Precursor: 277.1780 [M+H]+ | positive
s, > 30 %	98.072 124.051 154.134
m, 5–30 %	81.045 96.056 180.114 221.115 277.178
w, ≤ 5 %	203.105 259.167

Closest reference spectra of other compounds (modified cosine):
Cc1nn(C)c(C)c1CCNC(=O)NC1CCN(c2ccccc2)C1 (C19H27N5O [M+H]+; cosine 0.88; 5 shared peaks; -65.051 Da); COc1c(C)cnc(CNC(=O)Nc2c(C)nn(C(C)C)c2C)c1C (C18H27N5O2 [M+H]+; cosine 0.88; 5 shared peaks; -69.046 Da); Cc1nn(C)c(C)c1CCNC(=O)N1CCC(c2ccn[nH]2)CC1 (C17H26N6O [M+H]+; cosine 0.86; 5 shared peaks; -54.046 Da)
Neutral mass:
276.1699
Possible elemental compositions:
C13H20N6O (+3.1 ppm), C15H26F2S (-5.8 ppm), C18H22F2 (+6.4 ppm), C8H20F4N6 (+7.8 ppm), C12H24N2O5 (+8.0 ppm); 12 CHNOPSFCl formulas within 10 ppm
Molecular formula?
C13H20N6O
Inferred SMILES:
CCC(C)n1ncc(NC(=O)Nc2cc(C)n[nH]2)c1C
Instrument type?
Bruker timsTOF Pro 2
Collision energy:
stepped 20/40/60 eV
